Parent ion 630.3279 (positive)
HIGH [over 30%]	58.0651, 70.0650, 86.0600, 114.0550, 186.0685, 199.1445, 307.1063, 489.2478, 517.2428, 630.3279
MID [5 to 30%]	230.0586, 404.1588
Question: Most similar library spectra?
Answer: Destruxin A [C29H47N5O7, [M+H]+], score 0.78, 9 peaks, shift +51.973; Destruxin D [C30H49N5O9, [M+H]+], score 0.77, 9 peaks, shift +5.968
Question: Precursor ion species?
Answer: [M+H]+
Question: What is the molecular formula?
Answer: C29H48ClN5O8
Question: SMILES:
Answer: CCC(C)C1NC(=O)C2CCCN2C(=O)C(CC(O)CCl)OC(=O)CCNC(=O)C(C)N(C)C(=O)C(C(C)C)N(C)C1=O
Question: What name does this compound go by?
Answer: Destruxin chl
Question: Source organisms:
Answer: Metarhizium anisopliae
Question: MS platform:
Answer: Orbitrap ID-X, MSn scans merged into one pseudo-MS2
Question: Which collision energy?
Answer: merged NCE 20/30/40/60
